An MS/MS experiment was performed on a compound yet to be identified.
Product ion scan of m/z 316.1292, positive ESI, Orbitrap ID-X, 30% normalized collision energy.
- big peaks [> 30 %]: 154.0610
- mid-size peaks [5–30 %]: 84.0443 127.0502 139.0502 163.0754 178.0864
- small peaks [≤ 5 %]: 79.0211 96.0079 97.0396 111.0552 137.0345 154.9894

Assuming [M+H]+, what neutral mass results? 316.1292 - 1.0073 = 315.1219 Da.
Filtering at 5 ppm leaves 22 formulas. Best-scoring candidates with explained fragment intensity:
C16H17N3O4 +0.1 ppm, 97%
C11H18ClN7O2 +2.8 ppm, 99%
C10H18N7O3P +3.3 ppm, 99%
Candidate C16H17N3O4 preferred (+0.1 ppm, RDBE 10); candidates such as C11H18ClN7O2 achieve the same coverage only with more heteroatom kinds.
Taking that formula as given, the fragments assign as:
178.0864 C10H12NO2+, loss of C6H6N2O2
163.0754 C10H11O2+, loss of C6H7N3O2
154.0610 C6H8N3O2+, loss of C10H10O2
139.0502 C6H7N2O2+, loss of C10H11NO2
84.0443 C4H6NO+, loss of C12H12N2O3
The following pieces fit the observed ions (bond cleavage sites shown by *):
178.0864 *NC1CCOc2ccc(OC)cc21
163.0754 *C1CCOc2ccc(OC)cc21
154.0610 *NC(=O)c1cnc(OC)nc1
139.0502 *C(=O)c1cnc(OC)nc1
With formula C16H17N3O4, the structure that explains the spectrum is COc1ccc2c(c1)C(NC(=O)c1cnc(OC)nc1)CCO2.
